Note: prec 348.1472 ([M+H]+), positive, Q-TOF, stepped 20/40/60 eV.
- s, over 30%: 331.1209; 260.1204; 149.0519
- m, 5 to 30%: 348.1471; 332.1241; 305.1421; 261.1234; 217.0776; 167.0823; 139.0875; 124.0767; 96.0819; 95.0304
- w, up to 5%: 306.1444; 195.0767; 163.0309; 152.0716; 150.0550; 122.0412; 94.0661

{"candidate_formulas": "C16H18FN5O3 (+1.6 ppm), C11H25NO11 (-8.2 ppm), C11H16F3N9O (-8.8 ppm); 65 CHNOPSFCl formulas within 10 ppm", "formula": "C16H18FN5O3", "fragments": "331.1209 C16H16FN4O3+; 305.1421 C15H18FN4O2+; 260.1204 C14H15FN3O+; 217.0776 C12H10FN2O+; 163.0309 C8H4FN2O+; 149.0519 C8H6FN2+; 96.0819 C6H10N+; 95.0304 C6H4F+", "rdbe": "10", "smiles": "NC(=O)NC(=O)CN1CCCC(c2nc(-c3ccc(F)cc3)no2)C1", "name": "(2-{3-[3-(4-fluorophenyl)-1,2,4-oxadiazol-5-yl]piperidin-1-yl}acetyl)urea"}
